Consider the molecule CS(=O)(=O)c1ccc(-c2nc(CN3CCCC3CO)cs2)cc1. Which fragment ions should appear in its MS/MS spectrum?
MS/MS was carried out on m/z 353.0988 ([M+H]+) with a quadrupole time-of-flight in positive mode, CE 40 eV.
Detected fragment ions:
(252.0160 100)
(182.0278 7)
(70.9958 6)
(100.0766 3)
(240.0155 3)
(114.0920 2)
Ion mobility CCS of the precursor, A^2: 188.5
